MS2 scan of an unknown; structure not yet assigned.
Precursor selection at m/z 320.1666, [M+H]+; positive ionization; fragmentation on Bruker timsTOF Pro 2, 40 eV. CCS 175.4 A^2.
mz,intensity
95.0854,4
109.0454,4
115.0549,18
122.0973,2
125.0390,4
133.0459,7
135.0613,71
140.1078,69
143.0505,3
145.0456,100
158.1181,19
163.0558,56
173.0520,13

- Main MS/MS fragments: 163.0558 C10H8FO+; 158.1181 C8H16NO2+; 145.0456 C10H6F+; 140.1078 C8H14NO+; 135.0613 C9H8F+; 133.0459 C9H6F+; 125.0390 C10H5+; 109.0454 C7H6F+
- Diagnostic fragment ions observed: 109.0454 = fluorobenzyl
- Write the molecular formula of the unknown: C18H22FNO3
- double_bond_equivalents: 8
- Enter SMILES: O=C(O)CCC1CCCCN1C(=O)C1CC1c1ccc(F)cc1
